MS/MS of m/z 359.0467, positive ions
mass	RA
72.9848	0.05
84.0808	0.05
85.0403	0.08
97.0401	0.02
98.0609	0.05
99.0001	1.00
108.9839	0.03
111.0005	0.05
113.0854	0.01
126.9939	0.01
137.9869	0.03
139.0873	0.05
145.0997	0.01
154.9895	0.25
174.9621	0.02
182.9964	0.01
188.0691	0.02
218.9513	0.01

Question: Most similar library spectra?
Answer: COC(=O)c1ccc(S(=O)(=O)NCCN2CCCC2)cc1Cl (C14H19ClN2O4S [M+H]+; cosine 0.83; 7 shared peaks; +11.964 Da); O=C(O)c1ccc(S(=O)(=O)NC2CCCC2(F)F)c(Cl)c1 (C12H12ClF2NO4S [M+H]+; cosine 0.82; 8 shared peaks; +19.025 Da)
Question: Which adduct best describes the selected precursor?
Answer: [M+H]+
Question: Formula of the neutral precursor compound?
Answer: C14H15ClN2O5S
Question: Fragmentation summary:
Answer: 154.9895 C7H4ClO2+; 139.0873 C7H11N2O+; 98.0609 C5H8NO+; 85.0403 C3H5N2O+; 84.0808 C5H10N+
Question: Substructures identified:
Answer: carboxylic acid, lactam, sulfonamide, benzene ring, aryl chloride
Question: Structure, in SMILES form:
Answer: O=C(O)c1ccc(S(=O)(=O)N2CC(=O)N(CC3CC3)C2)c(Cl)c1
Question: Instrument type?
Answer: Bruker timsTOF Pro 2
Question: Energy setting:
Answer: 60 eV
Question: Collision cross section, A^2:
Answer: 181.3
